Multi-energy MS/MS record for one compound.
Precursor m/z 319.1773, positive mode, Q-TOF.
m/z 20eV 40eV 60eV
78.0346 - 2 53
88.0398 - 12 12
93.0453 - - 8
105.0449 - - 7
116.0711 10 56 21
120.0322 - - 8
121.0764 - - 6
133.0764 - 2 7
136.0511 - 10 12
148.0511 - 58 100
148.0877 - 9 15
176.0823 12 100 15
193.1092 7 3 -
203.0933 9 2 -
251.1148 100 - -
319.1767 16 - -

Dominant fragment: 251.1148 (C11H15N4O3+) at low energy, 148.0511 (C7H6N3O+) at high energy.
1. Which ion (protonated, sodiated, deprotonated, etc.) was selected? [M+H]+
2. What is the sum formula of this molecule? C16H22N4O3
3. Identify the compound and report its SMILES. C1CCCC1OCC(=O)NCCCn1nc2ccccn2c1=O
